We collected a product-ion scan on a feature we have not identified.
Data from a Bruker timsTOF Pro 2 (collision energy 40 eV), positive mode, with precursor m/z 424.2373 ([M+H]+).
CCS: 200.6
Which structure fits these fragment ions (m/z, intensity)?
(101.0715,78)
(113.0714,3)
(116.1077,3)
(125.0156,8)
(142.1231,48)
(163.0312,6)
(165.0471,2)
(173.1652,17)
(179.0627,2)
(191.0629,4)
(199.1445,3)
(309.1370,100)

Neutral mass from [M+H]+: 424.2373 - 1.0073 = 423.2300 Da.
Taking C22H34ClN3O3 from the 70 candidates at 10 ppm (+2.7 ppm error, RDBE 7).
Fragment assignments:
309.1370 C16H22ClN2O2+, loss of C6H13NO
173.1652 C9H21N2O+, loss of C13H14ClNO2
142.1231 C8H16NO+, loss of C14H19ClN2O2
125.0156 C7H6Cl+, loss of C15H29N3O3; chlorobenzyl
101.0715 C4H9N2O+, loss of C18H26ClNO2
Pretty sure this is CC1CN(CCN(C)C(=O)NCC2(c3ccc(Cl)cc3)CCOCC2)CC(C)O1 - formula checks out as C22H34ClN3O3.
